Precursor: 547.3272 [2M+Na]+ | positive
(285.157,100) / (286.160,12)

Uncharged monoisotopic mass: 262.1681
What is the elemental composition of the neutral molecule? C15H22N2O2
Which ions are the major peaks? 285.157 C15H22N2NaO2+
Instrument: Bruker timsTOF Pro 2
Which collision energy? 40 eV
Collision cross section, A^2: 236.2
